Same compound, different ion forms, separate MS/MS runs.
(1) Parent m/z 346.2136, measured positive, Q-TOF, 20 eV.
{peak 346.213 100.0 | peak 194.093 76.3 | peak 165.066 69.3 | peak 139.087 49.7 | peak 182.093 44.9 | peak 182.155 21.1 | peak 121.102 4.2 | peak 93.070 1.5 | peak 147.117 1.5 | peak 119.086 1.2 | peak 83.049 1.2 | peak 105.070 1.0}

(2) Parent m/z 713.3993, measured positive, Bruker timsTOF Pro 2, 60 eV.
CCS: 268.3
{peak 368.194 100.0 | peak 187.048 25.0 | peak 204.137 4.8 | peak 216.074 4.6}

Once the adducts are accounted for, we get 345.2063 from 346.2136 as [M+H]+; 345.2050 from 713.3993 as [2M+Na]+.
Which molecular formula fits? C19H27N3O3. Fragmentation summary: from the [2M+Na]+ precursor, 368.194 C19H27N3NaO3+; 216.074 C9H11N3NaO2+; 204.137 C11H19NNaO+; 187.048 C8H8N2NaO2+. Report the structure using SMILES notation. COc1ccc(C)nc1NC(=O)N1CC2(CCC2)C1C1CCOCC1.
